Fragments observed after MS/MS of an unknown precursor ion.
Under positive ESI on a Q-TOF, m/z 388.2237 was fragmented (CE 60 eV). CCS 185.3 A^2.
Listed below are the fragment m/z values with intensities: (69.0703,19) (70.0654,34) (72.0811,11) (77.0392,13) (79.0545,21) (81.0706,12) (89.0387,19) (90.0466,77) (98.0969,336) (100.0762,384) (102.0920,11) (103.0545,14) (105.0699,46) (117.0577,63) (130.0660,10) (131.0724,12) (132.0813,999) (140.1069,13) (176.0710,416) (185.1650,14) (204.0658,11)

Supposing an [M+H]+ ion, M works out to 388.2237 - 1.0073 = 387.2164 Da.
55 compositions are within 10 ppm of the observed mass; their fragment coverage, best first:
C21H29N3O4 +1.6 ppm, 100%
C14H29N9O2S -0.2 ppm, 99%
C15H30N7O3P +4.3 ppm, 99%
Coverage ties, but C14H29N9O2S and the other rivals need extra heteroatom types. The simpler C21H29N3O4 is right (+1.6 ppm; RDBE 9).
Annotated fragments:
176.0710 C10H10NO2+, loss of C11H20N2O2
132.0813 C9H10N+, loss of C12H20N2O4
117.0577 C8H7N+, loss of C13H23N2O4
105.0699 C8H9+, loss of C13H21N3O4
100.0762 C5H10NO+, loss of C16H20N2O3; methylene-morpholinium
98.0969 C6H12N+, loss of C15H18N2O4
90.0466 C7H6+, loss of C14H24N3O4
Structural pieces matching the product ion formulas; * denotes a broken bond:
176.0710 *Cc1ccc(N2CCOC2=O)cc1
100.0762 *CN1CCOCC1
98.0969 *CC1CCCN(*)C1
90.0466 *Cc1ccc(*)cc1
Match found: C21H29N3O4 / c1cc(N2CCOC2=O)ccc1CC(=O)N1CCCC(CN2CCOCC2)C1
Isomeric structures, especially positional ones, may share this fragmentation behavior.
